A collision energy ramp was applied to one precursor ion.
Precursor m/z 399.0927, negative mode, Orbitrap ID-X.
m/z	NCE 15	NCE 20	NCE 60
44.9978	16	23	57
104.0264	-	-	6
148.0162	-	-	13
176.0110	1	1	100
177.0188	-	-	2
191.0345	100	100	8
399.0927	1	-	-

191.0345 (C10H7O4-) rules the low-energy spectrum, and 176.0110 (C9H4O4-) rules the high-energy one.
1. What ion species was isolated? [M+HCOO]-
2. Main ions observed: 191.0345 C10H7O4-; 176.0110 C9H4O4-; 148.0162 C8H4O3-; 44.9978 CHO2-
3. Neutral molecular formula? C16H18O9
4. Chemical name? Magnolioside
5. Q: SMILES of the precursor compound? COc1cc2oc(=O)ccc2cc1OC1OC(CO)C(O)C(O)C1O
6. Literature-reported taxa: Artemisia santolinifolia, Artemisia gmelinii, among others
